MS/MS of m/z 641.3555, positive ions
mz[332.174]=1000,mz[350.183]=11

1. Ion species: [2M+Na]+
2. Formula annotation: C19H23N3O
3. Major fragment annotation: 332.174 C19H23N3NaO+
4. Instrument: Bruker timsTOF Pro 2
5. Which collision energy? 20 eV
6. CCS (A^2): 265.7
